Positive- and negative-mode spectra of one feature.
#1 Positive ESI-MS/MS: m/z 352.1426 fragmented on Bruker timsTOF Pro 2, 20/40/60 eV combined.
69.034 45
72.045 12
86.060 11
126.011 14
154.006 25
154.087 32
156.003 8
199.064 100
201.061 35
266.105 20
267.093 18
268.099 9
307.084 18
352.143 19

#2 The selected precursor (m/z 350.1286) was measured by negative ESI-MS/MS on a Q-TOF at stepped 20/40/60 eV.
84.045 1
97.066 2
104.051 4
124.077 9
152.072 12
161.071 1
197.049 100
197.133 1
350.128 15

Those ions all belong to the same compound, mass 351.1353 from 352.1426 as [M+H]+, 351.1359 from 350.1286 as [M-H]-.
Q: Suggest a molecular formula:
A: C17H22ClN3O3
Q: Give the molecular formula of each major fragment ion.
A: from the [M+H]+ precursor, 266.105 C13H17ClN3O+; 199.064 C9H12ClN2O+; 154.087 C8H12NO2+; 154.006 C7H5ClNO+; 69.034 C4H5O+
Q: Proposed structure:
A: c1cc(Cl)c(C(=O)N(C)C)cc1NC(=O)CCCNC(=O)C1CC1
